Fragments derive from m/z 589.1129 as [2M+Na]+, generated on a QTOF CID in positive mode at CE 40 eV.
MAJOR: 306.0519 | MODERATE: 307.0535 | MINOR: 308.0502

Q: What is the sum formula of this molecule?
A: C13H14ClNO4
